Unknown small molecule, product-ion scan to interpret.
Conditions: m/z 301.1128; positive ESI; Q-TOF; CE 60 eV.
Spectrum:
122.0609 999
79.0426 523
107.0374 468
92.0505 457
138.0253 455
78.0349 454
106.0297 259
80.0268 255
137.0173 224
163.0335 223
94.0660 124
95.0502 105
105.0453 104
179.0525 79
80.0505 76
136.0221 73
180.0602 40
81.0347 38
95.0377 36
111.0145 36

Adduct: [M+H]+. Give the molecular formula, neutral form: C15H16N4OS. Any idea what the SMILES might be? Cc1csc2nc(C)nc(NCc3cncc(OC)c3)c12.
